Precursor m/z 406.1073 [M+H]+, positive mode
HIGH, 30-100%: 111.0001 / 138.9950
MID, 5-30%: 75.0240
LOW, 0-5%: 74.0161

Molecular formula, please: C21H16ClN5O2. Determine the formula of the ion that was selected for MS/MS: C21H17ClN5O2+. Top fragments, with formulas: 138.9950 C7H4ClO+, 111.0001 C6H4Cl+, 75.0240 C6H3+, 74.0161 C6H2+. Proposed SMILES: COCCn1c(NC(=O)c2ccccc2Cl)c(C#N)c2nc3ccccc3nc21. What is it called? 2-chloro-N-[3-cyano-1-(2-methoxyethyl)-1H-pyrrolo[2,3-b]quinoxalin-2-yl]benzamide. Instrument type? Bruker timsTOF Pro 2. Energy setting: 60 eV. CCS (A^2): 195.6.
